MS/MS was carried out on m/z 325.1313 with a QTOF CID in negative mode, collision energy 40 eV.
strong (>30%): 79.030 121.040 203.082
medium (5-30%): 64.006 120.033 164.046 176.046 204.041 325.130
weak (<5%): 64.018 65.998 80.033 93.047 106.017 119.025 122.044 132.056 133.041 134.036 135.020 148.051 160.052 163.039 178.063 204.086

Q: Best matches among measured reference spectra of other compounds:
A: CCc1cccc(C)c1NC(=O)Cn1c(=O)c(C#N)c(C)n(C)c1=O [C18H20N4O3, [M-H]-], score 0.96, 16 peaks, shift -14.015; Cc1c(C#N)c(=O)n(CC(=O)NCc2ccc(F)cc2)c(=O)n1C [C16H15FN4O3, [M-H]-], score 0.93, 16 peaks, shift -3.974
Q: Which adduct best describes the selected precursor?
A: [M-H]-
Q: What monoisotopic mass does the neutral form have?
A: 326.1379
Q: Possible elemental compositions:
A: C11H24Cl2N6O (-0.9 ppm), C16H26Cl2F2 (+1.9 ppm), C17H18N4O3 (+2.1 ppm), C11H19N8O2P (+5.3 ppm), C12H16F2N8O (-9.0 ppm); 45 CHNOPSFCl formulas within 10 ppm
Q: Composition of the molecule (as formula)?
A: C17H18N4O3
Q: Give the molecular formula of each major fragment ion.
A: 164.046 C7H6N3O2-, 121.040 C6H5N2O-, 120.033 C6H4N2O-
Q: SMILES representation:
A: Cc1ccc(NC(=O)Cn2c(=O)c(C#N)c(C)n(C)c2=O)c(C)c1
Q: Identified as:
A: 2-(5-cyano-3,4-dimethyl-2,6-dioxo-1,2,3,6-tetrahydropyrimidin-1-yl)-N-(2,4-dimethylphenyl)acetamide
